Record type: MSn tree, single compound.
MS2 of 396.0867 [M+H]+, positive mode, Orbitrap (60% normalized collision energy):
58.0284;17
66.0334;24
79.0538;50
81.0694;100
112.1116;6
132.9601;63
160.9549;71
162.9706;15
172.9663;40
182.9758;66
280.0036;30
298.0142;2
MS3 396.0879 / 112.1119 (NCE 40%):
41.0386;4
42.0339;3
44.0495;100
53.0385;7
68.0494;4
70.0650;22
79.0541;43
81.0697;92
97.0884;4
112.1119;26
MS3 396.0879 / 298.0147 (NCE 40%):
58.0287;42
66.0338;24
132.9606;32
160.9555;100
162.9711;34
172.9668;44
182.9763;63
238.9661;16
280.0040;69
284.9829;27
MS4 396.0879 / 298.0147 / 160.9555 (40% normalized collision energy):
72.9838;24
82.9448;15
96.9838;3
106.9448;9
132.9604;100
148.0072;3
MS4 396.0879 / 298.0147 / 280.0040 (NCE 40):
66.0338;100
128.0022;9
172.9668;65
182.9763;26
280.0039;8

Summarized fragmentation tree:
C18H20Cl2N3O3+, minus C11H6Cl2N2O3 gives C7H14N+
C18H20Cl2N3O3+, minus C6H10O gives C12H10Cl2N3O2+, minus C6H7N3O gives C6H3Cl2O+
C18H20Cl2N3O3+, minus C6H10O gives C12H10Cl2N3O2+, minus H2O gives C12H8Cl2N3O+
Formula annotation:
C18H19Cl2N3O3
Annotation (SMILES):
CN(CC1(O)CCCC1)C(=O)c1ccc(Oc2cccc(Cl)c2Cl)nn1
